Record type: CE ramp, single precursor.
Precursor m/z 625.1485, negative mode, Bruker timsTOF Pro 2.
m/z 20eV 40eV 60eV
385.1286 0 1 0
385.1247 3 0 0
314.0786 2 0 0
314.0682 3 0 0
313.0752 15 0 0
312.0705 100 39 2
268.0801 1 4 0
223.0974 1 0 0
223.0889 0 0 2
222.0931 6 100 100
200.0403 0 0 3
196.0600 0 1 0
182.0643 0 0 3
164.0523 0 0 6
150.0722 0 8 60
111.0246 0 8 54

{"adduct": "[2M-H]-", "formula": "C14H16FNO4S", "smiles": "CC(Oc1cccc(F)c1)C(=O)NC1(C(=O)O)CCSC1"}
